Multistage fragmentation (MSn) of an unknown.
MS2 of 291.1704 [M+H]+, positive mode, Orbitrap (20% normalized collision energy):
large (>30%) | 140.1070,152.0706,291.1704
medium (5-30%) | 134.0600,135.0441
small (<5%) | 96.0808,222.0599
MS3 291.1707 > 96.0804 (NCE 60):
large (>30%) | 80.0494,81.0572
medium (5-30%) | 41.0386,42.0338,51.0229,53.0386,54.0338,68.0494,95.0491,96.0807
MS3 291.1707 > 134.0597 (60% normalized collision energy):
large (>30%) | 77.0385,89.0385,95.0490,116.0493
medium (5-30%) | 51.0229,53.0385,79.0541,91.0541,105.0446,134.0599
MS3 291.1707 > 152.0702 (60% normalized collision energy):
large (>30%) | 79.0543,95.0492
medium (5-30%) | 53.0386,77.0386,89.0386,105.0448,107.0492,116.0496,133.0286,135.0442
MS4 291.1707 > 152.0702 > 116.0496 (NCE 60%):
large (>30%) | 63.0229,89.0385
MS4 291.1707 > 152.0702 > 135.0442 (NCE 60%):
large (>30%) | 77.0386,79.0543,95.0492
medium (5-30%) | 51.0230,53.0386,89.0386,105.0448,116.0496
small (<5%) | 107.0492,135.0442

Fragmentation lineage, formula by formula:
C16H23N2O3+ -(C10H13NO3)-> C6H10N+
C16H23N2O3+ -(C8H15NO2)-> C8H8NO+
C16H23N2O3+ -(C8H13NO)-> C8H10NO2+ -(H4O2)-> C8H6N+
C16H23N2O3+ -(C8H13NO)-> C8H10NO2+ -(H3N)-> C8H7O2+
FORMULA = C16H22N2O3
SMILES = C1CCC(CCC(=O)NCc2ccccc2C(=O)O)CN1
